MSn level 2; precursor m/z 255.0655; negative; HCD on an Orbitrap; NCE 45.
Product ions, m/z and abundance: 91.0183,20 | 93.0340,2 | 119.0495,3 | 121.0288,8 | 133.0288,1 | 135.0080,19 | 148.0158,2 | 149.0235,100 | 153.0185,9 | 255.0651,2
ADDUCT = [M-H]-
NEUTRAL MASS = 256.0736
PRECURSOR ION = C15H11O4-
FRAGMENTS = 149.0235 C8H5O3-; 135.0080 C7H3O3-; 121.0288 C7H5O2-; 91.0183 C6H3O-
FORMULA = C15H12O4
RDBE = 10
CLASS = Phenylpropanoids and polyketides > Isoflavonoids > Isoflavans
NP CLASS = Shikimates and Phenylpropanoids > Isoflavonoids > Isoflavanones
GROUPS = ketone; phenol; benzene ring
SMILES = O=C1c2ccc(O)cc2OCC1c1ccc(O)cc1
NAME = s-dihydrodaidzein
